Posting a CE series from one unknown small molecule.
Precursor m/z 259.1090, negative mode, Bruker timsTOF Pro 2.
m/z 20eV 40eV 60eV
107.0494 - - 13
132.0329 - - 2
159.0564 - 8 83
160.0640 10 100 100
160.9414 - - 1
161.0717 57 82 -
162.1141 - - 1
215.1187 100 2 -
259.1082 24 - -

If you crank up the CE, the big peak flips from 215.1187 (C13H15N2O-) to 160.0640 (C9H8N2O-).
ADDUCT	[M-H]-
FRAGMENTS	215.1187 C13H15N2O-; 161.0717 C9H9N2O-; 160.0640 C9H8N2O-; 159.0564 C9H7N2O-
FORMULA	C14H16N2O3
NAME	1-(5,7-dimethyl-1,3-benzoxazol-2-yl)pyrrolidine-3-carboxylic acid
SMILES	Cc1cc(C)c2oc(N3CCC(C(=O)O)C3)nc2c1
